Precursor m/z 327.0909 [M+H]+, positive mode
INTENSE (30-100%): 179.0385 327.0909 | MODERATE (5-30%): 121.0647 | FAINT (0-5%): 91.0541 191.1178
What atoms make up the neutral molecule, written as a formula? C16H14N4O2S. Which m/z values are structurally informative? 121.0647 = methoxybenzyl, 91.0541 = benzyl/tropylium. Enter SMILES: COc1ccc(CC(=O)Nc2nnc(-c3cccnc3)s2)cc1. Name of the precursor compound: EiM08-38386. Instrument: Orbitrap ID-X. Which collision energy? NCE 30%.
